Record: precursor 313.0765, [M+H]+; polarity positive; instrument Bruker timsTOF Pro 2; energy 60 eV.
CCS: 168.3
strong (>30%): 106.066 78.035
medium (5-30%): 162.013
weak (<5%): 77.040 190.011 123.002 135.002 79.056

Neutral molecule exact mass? 312.0681. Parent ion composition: C15H13N4O2S+. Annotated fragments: 162.013 C7H4N3S+, 106.066 C7H8N+, 78.035 C5H4N+, 77.040 C6H5+. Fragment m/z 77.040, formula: C6H5+. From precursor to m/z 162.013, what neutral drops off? C8H9NO2. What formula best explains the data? C15H12N4O2S. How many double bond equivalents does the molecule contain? 12. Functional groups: ester; pyridine; thiazole. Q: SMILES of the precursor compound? CC(OC(=O)c1csc(-c2cnccn2)n1)c1ccccn1.
